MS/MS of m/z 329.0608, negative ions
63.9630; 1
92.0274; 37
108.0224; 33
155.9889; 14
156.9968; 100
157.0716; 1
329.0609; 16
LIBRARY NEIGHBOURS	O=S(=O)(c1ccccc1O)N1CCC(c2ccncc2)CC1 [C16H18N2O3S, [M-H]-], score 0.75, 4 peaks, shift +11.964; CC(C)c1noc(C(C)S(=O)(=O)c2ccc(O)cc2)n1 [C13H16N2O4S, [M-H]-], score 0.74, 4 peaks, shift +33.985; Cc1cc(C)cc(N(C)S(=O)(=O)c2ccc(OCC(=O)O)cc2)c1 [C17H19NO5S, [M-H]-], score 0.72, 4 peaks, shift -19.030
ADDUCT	[M-H]-
FORMULA	C16H14N2O4S
SMILES	O=S(=O)(Cc1nnc(Cc2ccccc2)o1)c1ccc(O)cc1
INSTRUMENT	Bruker timsTOF Pro 2
COLLISION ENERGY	20/40/60 eV combined
CCS	169.7
